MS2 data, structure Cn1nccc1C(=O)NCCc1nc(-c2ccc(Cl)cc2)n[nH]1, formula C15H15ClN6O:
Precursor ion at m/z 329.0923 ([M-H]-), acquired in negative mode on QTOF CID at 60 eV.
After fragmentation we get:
<m_z>102.0354 115.0301 118.0288 149.0041 156.0566 192.0336 204.0309 204.0354</m_z>
<i>0.061 0.064 0.027 0.480 0.202 1.000 0.058 0.032</i>
<ion>"" "" "" "" "C9H6N3-" "C9H7ClN3-" "" "C10H7ClN3-"</ion>
Ion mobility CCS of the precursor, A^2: 181.4
